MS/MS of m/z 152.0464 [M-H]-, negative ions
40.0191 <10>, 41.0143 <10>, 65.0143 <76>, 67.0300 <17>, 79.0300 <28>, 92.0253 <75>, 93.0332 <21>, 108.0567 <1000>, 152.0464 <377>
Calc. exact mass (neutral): 153.0538
Which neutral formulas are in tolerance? C6H7N3O2 (-1.0 ppm)
Empirical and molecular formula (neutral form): C6H7N3O2
Main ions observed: 108.0567 C5H6N3-; 92.0253 C4H2N3-
Resolved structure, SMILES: CNc1cnc(C(=O)O)cn1
Instrument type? Orbitrap ID-X, MSn scans merged into one pseudo-MS2
Which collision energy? merged NCE 20/30/40/60
